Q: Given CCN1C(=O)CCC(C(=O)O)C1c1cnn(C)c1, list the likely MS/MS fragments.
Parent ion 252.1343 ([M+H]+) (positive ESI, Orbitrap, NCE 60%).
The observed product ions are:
138.1022 = 37.5 "C7H12N3+"
121.0757 = 100.0 "C7H9N2+"
119.0600 = 34.4 "C7H7N2+"
95.0600 = 34.0 "C5H7N2+"
94.0648 = 52.1 "C6H8N+"
80.0491 = 38.9 "C5H6N+"
55.0176 = 20.6 "C3H3O+"
44.0129 = 28.9 "CH2NO+"
